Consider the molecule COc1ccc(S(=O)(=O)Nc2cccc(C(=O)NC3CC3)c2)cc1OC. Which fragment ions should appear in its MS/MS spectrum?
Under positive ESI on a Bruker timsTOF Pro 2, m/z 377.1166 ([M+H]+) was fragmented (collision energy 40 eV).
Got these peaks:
201.0223 100
137.0605 98
320.0589 93
185.0274 82
202.0299 70
153.0554 67
119.0375 52
201.0919 24
CCS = 201.6
